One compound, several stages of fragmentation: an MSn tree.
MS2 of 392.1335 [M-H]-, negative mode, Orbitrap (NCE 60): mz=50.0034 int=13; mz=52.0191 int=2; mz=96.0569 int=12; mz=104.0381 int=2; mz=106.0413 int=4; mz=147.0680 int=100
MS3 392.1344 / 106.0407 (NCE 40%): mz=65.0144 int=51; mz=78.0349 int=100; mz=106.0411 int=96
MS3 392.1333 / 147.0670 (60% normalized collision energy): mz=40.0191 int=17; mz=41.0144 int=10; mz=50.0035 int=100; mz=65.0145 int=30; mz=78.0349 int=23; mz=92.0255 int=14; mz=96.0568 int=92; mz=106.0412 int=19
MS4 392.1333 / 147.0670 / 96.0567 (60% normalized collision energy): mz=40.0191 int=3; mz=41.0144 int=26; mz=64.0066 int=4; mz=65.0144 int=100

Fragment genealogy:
C18H17F3N5O2-, minus C11H10F3NO2 gives C7H7N4-, minus C3HN gives C4H6N3-
FORMULA	C18H18F3N5O2
SMILES	Cc1cc2nccc(NC(=O)NCc3ccc(COCC(F)(F)F)cc3)n2n1
NAME	3-{2-methylpyrazolo[1,5-a]pyrimidin-7-yl}-1-({4-[(2,2,2-trifluoroethoxy)methyl]phenyl}methyl)urea
